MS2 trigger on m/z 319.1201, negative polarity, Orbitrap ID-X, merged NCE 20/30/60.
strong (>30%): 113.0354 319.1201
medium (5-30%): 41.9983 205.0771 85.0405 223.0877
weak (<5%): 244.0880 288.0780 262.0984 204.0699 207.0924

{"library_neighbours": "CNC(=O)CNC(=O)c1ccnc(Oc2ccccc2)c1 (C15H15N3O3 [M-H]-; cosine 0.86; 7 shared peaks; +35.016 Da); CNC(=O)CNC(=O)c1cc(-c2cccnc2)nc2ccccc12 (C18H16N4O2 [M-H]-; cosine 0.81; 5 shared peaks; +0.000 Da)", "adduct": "[M-H]-", "formula": "C18H16N4O2", "fragments": "205.0771 C14H9N2-, 113.0354 C4H5N2O2-, 85.0405 C3H5N2O-, 41.9983 CNO-", "diagnostic_ions": "41.9983 = cyanate", "groups": "amide; benzene ring; pyridine", "smiles": "CNC(=O)CNC(=O)c1cc(-c2ccccn2)nc2ccccc12"}
